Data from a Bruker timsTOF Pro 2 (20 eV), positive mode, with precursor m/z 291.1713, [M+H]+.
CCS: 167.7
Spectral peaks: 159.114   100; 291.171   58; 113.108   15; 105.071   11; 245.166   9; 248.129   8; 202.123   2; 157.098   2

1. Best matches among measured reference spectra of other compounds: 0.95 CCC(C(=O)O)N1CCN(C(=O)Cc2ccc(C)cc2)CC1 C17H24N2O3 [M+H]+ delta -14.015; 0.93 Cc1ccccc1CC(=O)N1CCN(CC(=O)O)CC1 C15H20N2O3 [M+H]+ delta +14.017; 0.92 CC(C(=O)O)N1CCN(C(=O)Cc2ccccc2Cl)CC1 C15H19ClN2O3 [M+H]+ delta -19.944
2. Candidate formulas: C16H22N2O3 (+3.4 ppm), C16H22F4 (-6.0 ppm), C10H23N6O2P (+6.9 ppm), C11H22F4N2O2 (+7.9 ppm); 16 CHNOPSFCl formulas within 10 ppm
3. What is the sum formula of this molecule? C16H22N2O3
4. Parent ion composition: C16H23N2O3+
5. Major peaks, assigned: 159.114 C7H15N2O2+, 113.108 C6H13N2+, 105.071 C8H9+
6. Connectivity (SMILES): Cc1ccc(CC(=O)N2CCN(C(C)C(=O)O)CC2)cc1
